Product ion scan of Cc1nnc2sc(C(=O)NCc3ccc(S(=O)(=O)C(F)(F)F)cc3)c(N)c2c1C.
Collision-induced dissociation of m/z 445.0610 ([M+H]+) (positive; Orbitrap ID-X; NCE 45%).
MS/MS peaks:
+++, >30%: 179.0514,206.0387 [C9H8N3OS+],207.0464 | ++, 5-30%: 180.0592 [C8H10N3S+],178.0437,312.1049 [C16H16N4OS+],194.0385 [C8H8N3OS+],193.0546 | +, <5%: 284.1099,177.0358,134.0712,221.0496 [C9H9N4OS+]
